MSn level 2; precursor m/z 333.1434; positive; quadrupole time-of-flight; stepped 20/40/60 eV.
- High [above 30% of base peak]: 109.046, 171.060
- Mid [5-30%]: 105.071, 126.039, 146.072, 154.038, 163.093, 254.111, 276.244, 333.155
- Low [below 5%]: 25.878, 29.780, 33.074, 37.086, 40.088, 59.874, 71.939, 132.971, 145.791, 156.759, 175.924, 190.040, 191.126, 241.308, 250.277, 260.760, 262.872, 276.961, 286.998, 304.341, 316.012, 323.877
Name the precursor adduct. [M+H]+
Formula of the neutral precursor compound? C18H21FN2OS
Can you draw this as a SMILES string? CCc1nc(CC(=O)NC2(c3ccc(F)cc3)CCCC2)cs1
